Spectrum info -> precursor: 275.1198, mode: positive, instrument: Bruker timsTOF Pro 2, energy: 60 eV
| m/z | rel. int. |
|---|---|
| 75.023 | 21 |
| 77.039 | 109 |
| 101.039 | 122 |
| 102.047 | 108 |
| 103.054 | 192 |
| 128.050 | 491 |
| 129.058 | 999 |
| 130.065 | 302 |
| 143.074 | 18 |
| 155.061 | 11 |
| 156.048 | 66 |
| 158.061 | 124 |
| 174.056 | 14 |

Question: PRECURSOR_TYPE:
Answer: [M+H]+
Question: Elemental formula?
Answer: C15H15FN2O2
Question: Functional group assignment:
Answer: amide, alcohol, benzene ring, pyridine, pyrrolidine
Question: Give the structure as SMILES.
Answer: O=C(c1cccc2ccncc12)N1CC(F)CC1CO
Question: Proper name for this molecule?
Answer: [(2S,4S)-4-fluoro-1-(isoquinoline-8-carbonyl)pyrrolidin-2-yl]methanol
